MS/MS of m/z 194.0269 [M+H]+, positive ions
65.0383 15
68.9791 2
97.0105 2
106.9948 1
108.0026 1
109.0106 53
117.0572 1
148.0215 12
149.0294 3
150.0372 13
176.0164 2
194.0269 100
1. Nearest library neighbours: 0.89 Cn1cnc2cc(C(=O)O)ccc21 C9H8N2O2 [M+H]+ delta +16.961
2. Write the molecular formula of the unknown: C9H7NO2S
3. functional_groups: carboxylic acid; benzene ring; thiazole
4. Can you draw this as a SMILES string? OC(=O)c1ccc2nc(C)sc2c1
5. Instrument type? Orbitrap ID-X
6. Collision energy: stepped or merged NCE 20/45/60
